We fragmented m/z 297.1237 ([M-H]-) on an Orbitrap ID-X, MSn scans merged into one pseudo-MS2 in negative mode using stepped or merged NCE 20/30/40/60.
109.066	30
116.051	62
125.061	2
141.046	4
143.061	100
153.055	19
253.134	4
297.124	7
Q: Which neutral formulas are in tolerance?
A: C15H20F2N2S (-1.8 ppm), C17H18N2O3 (-2.6 ppm), C10H18N8OS (-4.9 ppm); 16 CHNOPSFCl formulas within 5 ppm
Q: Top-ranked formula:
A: C17H18N2O3
Q: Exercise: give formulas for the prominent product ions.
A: 253.134 C16H17N2O-, 153.055 C8H9O3-, 143.061 C9H7N2-, 141.046 C9H5N2-, 109.066 C7H9O-
Q: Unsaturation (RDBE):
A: 10
Q: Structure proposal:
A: O=C(O)C1CCCCC1C(=O)Nc1cnc2ccccc2c1
